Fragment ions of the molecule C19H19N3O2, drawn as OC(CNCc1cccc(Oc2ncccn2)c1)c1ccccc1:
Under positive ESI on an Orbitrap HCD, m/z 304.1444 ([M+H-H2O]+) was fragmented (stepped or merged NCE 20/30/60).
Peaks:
dominant, >30% at m/z 185.0710,304.1446.
intermediate, 5-30% at m/z 91.0539,115.0538,116.0492,130.0649,157.0759,184.0632,244.1123,287.1182.
minor, <5% at m/z 89.0381,142.0650,143.0728,156.0680,178.0776,275.1184.
